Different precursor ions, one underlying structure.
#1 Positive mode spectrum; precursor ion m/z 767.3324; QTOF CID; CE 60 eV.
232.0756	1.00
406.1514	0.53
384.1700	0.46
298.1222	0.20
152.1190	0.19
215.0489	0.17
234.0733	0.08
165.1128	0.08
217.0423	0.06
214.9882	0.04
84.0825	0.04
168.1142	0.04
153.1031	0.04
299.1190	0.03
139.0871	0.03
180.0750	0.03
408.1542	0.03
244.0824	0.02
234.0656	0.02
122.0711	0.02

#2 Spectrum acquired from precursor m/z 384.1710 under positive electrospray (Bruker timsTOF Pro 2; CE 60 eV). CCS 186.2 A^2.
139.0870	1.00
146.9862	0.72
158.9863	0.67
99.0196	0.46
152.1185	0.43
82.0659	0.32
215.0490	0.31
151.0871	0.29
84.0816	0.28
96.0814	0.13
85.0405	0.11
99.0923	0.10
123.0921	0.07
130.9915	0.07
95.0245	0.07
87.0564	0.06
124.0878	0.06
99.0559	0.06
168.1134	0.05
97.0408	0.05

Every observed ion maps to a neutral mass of 383.1626 from 767.3324 as [2M+H]+; 383.1637 from 384.1710 as [M+H]+.
formula	C16H25N5O4S
fragments	from the [2M+H]+ precursor, 384.1700 C16H26N5O4S+; 298.1222 C13H20N3O3S+; 168.1142 C8H14N3O+; 152.1190 C8H14N3+; 84.0825 C5H10N+
smiles	CC1(C)COc2c(S(=O)(=O)N3CCCC(N4CCNC4=O)C3)cnn2C1
